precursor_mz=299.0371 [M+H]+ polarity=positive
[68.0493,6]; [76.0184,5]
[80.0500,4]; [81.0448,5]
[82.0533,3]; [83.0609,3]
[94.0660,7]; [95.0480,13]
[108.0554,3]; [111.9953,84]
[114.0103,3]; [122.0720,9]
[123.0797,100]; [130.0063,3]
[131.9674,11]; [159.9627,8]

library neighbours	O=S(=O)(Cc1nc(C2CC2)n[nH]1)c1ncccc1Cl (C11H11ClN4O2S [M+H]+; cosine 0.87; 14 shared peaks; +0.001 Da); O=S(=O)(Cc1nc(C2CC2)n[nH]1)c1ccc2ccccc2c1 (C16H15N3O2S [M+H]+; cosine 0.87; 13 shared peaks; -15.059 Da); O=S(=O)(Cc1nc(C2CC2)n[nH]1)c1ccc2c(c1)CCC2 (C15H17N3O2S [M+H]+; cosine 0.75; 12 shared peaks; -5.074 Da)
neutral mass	298.0291
formula	C11H11ClN4O2S
fragments	131.9674 C4H3ClNS+; 122.0720 C6H8N3+; 111.9953 C5H3ClN+
rdbe	8
groups	sulfone; pyridine; aryl chloride
smiles	O=S(=O)(Cc1nc(C2CC2)n[nH]1)c1ccc(Cl)cn1
name	5-chloro-2-[(3-cyclopropyl-1H-1,2,4-triazol-5-yl)methanesulfonyl]pyridine
instrument	Bruker timsTOF Pro 2
collision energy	60 eV
ccs	165.1
